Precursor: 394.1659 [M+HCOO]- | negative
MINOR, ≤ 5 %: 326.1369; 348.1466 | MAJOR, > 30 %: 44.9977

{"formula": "C17H24ClN5O", "smiles": "C1C(Cn2cc(Cl)cn2)CC(NCc2cn(C)nc2C2CC2)C1O", "instrument": "Orbitrap ID-X", "collision_energy": "merged NCE 15/20/60"}
